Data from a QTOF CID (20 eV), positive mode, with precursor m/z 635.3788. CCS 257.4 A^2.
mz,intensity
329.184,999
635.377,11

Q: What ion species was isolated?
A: [2M+Na]+
Q: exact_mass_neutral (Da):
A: 306.1943
Q: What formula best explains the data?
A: C17H26N2O3
Q: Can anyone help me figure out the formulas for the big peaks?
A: 329.184 C17H26N2NaO3+
Q: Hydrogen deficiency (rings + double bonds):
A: 6
